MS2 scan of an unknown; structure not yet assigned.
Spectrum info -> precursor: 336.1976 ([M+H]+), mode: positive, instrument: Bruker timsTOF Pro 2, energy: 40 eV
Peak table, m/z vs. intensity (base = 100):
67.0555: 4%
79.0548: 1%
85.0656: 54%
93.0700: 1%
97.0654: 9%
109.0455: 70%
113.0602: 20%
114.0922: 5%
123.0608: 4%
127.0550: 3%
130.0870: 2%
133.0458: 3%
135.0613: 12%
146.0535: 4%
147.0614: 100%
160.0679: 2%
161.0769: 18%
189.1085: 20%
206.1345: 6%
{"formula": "C19H26FNO3", "smiles": "O=C(NCC1(Cc2ccc(F)cc2)CCCC1O)C1CCOCC1"}
